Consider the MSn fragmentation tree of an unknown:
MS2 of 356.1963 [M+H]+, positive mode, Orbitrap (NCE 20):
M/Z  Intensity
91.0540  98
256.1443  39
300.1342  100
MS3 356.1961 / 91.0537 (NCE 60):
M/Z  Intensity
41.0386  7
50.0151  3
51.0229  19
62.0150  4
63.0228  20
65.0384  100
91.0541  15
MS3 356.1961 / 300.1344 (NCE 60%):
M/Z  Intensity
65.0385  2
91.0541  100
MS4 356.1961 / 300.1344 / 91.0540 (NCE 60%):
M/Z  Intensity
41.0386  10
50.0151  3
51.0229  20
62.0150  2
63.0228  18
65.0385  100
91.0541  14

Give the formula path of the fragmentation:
C20H26N3O3+, minus C13H19N3O3 gives C7H7+
C20H26N3O3+, minus C4H8 gives C16H18N3O3+, minus C9H11N3O3 gives C7H7+
1. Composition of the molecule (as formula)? C20H25N3O3
2. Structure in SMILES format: c1ccc(COC(=O)Nc2cc(C3CCC(=O)C3)nn2C(C)(C)C)cc1
